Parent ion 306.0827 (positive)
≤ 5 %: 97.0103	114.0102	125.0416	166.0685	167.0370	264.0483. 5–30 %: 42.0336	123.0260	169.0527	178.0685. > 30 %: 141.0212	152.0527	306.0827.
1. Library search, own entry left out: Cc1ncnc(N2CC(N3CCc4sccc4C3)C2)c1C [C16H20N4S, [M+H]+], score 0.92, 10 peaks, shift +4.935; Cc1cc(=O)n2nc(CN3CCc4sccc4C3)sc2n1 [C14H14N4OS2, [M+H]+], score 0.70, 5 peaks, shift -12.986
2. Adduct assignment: [M+H]+
3. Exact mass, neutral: 305.0753
4. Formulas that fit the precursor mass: C15H16ClN3S (+0.3 ppm), C10H13F2N5O2S (-1.2 ppm), C10H19ClF2NO3P (-1.6 ppm), C13H12FN5OS (+2.5 ppm), C9H17F2NO6S (+3.1 ppm); 25 CHNOPSFCl formulas within 5 ppm
5. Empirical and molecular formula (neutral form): C15H16ClN3S
6. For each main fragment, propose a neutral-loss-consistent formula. 178.0685 C10H12NS+, 152.0527 C8H10NS+, 141.0212 C6H6ClN2+, 123.0260 C7H7S+, 42.0336 C2H4N+
7. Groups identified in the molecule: tertiary amine; pyridine; thiophene; aryl chloride
8. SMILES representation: Clc1cnccc1N1CC(N2CCc3sccc3C2)C1
9. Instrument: Orbitrap ID-X
10. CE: NCE 20/30/45/60 merged
